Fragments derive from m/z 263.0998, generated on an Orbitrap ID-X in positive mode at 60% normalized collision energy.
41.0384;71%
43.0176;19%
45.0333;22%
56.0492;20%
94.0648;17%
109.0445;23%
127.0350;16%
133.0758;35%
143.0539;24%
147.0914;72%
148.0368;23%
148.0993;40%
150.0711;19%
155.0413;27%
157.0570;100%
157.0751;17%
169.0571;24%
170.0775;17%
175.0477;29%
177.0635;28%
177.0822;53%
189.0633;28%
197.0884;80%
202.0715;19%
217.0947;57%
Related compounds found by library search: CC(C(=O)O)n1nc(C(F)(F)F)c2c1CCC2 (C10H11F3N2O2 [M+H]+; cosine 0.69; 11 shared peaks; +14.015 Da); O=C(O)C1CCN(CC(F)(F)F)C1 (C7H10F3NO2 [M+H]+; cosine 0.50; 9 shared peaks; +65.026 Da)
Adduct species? [M+H]+
Molecular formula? C11H13F3N2O2
Functional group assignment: carboxylic acid; pyrazole; trifluoromethyl
Candidate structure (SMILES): CCC(C(=O)O)n1nc(C(F)(F)F)c2c1CCC2
